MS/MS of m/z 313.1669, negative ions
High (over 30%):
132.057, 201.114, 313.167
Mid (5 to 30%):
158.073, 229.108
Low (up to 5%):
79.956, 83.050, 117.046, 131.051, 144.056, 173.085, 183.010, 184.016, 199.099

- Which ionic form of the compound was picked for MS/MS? [M-H]-
- Molecular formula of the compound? C17H22N4O2
- Report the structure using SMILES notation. O=C(N1CCN(c2nc3ccccc3[nH]2)CC1)C1(O)CCCC1
- Instrument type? Bruker timsTOF Pro 2
- Collision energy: stepped 20/40/60 eV
- Collision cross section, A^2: 187.4
